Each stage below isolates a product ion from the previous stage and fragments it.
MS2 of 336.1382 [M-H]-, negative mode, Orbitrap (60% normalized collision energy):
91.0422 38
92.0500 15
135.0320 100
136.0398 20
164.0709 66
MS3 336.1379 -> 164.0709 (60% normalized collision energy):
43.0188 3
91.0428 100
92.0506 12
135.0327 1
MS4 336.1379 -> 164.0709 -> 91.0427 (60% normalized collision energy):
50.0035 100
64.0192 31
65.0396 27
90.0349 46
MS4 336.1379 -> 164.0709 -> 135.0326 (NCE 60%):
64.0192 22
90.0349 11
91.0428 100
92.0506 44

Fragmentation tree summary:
C16H22N3O3S- -(C7H12N2OS)-> C9H10NO2- -(C3H5O2)-> C6H5N-
C16H22N3O3S- -(C7H12N2OS)-> C9H10NO2- -(C2H5)-> C7H5NO2-
Which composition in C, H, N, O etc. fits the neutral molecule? C16H23N3O3S
Identify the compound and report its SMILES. CCOC(=O)c1ccc(NC(=S)NCCN2CCOCC2)cc1
Can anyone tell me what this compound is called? ethyl 4-({[2-(morpholin-4-yl)ethyl]carbamothioyl}amino)benzoate
